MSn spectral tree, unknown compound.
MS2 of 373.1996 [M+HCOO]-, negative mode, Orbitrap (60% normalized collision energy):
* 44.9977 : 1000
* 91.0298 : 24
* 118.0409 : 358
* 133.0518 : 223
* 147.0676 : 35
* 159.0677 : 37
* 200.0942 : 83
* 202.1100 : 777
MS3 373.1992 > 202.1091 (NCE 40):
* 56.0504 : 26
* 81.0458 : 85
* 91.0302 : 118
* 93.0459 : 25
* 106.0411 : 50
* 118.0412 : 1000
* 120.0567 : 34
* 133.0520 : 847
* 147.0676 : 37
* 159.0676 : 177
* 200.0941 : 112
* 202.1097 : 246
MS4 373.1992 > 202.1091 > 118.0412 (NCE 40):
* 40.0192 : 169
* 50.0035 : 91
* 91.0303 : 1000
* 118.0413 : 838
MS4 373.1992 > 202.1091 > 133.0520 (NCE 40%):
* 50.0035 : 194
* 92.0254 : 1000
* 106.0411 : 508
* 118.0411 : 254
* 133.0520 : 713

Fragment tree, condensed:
C18H25N6O3- -(C8H13NO3)-> C10H12N5- -(C4H8N2)-> C6H4N3-
C18H25N6O3- -(C8H13NO3)-> C10H12N5- -(C4H7N)-> C6H5N4-
FORMULA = C17H24N6O
SMILES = CC1CCCC1NC(=O)N1CCC(Nc2ccc3nccn3n2)C1
